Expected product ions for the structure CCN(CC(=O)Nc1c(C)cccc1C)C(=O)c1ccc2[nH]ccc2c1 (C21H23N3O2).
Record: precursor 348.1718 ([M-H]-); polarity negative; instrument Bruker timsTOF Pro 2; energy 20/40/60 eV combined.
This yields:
348.171 100
205.135 58
120.081 30
187.124 11
102.055 7
130.066 3
CCS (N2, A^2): 218.6
